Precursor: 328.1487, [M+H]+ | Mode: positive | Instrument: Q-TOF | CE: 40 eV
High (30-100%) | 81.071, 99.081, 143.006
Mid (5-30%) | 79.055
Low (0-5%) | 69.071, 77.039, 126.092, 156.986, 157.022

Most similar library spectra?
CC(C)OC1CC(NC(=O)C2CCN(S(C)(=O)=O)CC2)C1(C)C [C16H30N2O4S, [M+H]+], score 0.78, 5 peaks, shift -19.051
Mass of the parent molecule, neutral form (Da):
327.1401
Empirical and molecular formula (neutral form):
C17H23ClFNO2
Label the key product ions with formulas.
157.022 C8H7ClF+, 99.081 C6H11O+, 81.071 C6H9+, 79.055 C6H7+, 69.071 C5H9+
Connectivity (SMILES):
CC1(C(=O)NCC(C)(C)c2ccc(F)cc2Cl)CCOCC1
